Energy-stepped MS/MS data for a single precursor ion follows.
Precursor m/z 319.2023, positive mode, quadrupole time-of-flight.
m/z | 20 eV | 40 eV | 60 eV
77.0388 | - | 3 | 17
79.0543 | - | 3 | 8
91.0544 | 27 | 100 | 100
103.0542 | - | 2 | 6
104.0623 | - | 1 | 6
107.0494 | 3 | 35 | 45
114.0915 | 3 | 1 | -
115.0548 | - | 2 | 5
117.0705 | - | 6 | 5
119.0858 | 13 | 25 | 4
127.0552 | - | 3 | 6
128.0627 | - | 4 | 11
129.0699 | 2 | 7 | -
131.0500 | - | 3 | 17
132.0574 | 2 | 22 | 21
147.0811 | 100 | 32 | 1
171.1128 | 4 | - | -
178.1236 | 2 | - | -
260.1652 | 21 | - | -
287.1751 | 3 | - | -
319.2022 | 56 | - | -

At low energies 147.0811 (C10H11O+) dominates the spectrum; 91.0544 (C7H7+) does so at high energies.
{"adduct": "[M+H]+", "fragments": "260.1652 C16H22NO2+, 147.0811 C10H11O+, 132.0574 C9H8O+, 131.0500 C9H7O+, 128.0627 C10H8+, 119.0858 C9H11+, 107.0494 C7H7O+, 91.0544 C7H7+", "formula": "C18H26N2O3", "smiles": "CNC(=O)C1(COC)CCCN1Cc1ccccc1OC1CC1"}
